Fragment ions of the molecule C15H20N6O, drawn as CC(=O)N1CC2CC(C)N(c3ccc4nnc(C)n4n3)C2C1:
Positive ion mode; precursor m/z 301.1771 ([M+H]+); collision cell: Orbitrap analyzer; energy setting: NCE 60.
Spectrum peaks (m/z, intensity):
30-100%: [68.0491 [C4H6N+], 96.0803 [C6H10N+], 110.0960 [C7H12N+], 135.0661 [C6H7N4+], 150.0770 [C6H8N5+], 176.0928 [C8H10N5+], 242.1398 [C13H16N5+], 259.1665 [C13H19N6+]]
